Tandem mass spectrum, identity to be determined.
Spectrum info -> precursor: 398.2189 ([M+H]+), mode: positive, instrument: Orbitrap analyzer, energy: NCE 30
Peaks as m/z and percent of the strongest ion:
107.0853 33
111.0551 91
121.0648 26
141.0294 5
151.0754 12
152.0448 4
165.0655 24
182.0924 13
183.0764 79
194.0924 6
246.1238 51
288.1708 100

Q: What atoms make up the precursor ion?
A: C21H28N5O3+
Q: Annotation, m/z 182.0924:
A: C8H12N3O2+
Q: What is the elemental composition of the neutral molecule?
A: C21H27N5O3
Q: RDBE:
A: 11
Q: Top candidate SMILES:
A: Cc1cnc(OCC23CCCC2CN(C(=O)c2ccc(=O)n(C(C)C)n2)C3)nc1
